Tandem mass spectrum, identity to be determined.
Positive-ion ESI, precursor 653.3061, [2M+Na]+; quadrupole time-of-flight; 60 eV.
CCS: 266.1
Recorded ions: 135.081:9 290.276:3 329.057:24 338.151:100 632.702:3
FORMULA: C17H21N3O3
SMILES: CC(C)c1noc(-c2ccc(NC(=O)C3CCCCO3)cc2)n1
NAME: N-{4-[3-(propan-2-yl)-1,2,4-oxadiazol-5-yl]phenyl}oxane-2-carboxamide
